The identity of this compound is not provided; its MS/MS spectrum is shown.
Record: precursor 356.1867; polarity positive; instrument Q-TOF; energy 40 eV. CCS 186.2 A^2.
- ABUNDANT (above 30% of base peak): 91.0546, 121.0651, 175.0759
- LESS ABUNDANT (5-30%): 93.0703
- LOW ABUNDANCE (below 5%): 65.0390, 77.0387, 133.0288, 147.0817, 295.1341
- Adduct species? [M+H]+
- Predicted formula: C21H25NO4
- Which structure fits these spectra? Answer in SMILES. COc1ccccc1CN(CCO)C(=O)c1ccc2c(c1)C(C)(C)CO2
